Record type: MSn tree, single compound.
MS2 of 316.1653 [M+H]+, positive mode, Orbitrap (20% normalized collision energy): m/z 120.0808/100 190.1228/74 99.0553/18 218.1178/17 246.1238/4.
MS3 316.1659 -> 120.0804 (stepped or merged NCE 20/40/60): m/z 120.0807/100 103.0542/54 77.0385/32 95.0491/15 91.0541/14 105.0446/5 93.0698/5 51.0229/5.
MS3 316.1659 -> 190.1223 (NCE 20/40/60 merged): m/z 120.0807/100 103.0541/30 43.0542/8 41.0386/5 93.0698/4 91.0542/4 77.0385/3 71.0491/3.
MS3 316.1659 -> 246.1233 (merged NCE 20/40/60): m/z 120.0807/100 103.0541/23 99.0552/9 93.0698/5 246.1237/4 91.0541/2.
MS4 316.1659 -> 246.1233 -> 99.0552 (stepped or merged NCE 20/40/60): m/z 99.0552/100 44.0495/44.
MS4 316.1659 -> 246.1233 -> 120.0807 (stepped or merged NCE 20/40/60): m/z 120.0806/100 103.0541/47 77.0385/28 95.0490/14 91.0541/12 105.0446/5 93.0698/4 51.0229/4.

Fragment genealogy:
C17H22N3O3+ -(C9H12N2O3)-> C8H10N+
C17H22N3O3+ -(C5H6N2O2)-> C12H16NO+
C17H22N3O3+ -(C4H6O)-> C13H16N3O2+ -(C9H9NO)-> C4H7N2O+
C17H22N3O3+ -(C4H6O)-> C13H16N3O2+ -(C5H6N2O2)-> C8H10N+
Give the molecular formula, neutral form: C17H21N3O3. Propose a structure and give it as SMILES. Cc1cc(NC(=O)C(Cc2ccccc2)NC(=O)C(C)C)no1.
